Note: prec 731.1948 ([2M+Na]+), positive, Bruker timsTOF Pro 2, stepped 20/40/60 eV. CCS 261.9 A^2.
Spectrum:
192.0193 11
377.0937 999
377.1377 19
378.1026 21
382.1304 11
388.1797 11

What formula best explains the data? C19H18N2O3S
